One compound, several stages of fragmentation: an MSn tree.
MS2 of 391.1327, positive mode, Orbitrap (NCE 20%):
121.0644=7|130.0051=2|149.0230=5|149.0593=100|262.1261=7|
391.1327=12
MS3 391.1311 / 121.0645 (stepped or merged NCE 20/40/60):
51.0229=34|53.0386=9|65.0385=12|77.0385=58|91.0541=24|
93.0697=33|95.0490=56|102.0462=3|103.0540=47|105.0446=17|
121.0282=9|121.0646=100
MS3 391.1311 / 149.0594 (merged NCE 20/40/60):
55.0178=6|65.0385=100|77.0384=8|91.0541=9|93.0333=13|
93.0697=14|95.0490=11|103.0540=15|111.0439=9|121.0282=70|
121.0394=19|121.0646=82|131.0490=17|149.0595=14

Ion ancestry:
C19H23N2O5S+, minus C11H14N2O4S gives C8H9O+
C19H23N2O5S+, minus C10H14N2O3S gives C9H9O2+
adduct: [M+H]+
formula: C19H22N2O5S
smiles: CCOc1ccccc1C(=O)Nc1cc(N2CCCS2(=O)=O)ccc1OC
